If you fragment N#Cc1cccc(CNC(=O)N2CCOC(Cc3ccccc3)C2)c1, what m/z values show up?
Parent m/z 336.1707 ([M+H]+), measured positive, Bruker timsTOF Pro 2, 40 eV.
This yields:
strong (>30%): 91.0550 [C7H7+] 117.0707 [C9H9+] 178.1230 [C11H16NO+]
medium (5-30%): 74.0613 [C3H8NO+] 115.0549 [C9H7+] 116.0503 [C8H6N+]
weak (<5%): 189.0661 [C10H9N2O2+]
Collision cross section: 181.5
